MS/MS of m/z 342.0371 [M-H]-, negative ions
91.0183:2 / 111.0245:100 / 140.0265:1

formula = C15H15ClFNO3S
precursor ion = C15H14ClFNO3S-
smiles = Cc1ccc(Cl)cc1NS(=O)(=O)CCOc1ccc(F)cc1
instrument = Orbitrap ID-X
collision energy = NCE 60%
